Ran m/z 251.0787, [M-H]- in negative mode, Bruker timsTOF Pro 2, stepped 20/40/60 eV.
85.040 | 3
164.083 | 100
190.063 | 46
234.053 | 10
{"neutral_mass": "252.0859", "formula": "C10H12N4O4", "smiles": "NC(=O)NCCNC(=O)c1cccc(C(=O)O)n1"}
